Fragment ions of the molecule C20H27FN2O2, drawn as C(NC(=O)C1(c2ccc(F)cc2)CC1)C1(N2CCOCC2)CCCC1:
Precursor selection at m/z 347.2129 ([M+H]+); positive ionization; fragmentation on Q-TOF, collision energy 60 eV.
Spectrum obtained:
strong (>30%): 109.046 115.055 133.046 135.061
medium (5-30%): 88.077
weak (<5%): 79.055 81.071
